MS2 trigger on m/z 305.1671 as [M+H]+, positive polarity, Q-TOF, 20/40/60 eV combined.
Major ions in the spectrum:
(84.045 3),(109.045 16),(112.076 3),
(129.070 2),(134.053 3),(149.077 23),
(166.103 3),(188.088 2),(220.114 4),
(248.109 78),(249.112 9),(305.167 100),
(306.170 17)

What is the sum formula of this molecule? C17H21FN2O2
What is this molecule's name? 1-ethyl-4-[2-(3-fluorophenyl)pyrrolidine-1-carbonyl]pyrrolidin-2-one
Candidate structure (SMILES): CCN1CC(C(=O)N2CCCC2c2cccc(F)c2)CC1=O
